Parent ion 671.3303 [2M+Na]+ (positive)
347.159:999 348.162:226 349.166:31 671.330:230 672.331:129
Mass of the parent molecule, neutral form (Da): 324.1699
Assigned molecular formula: C17H20N6O
Which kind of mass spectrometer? Bruker timsTOF Pro 2
Collision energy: 20 eV
Collision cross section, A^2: 272.5
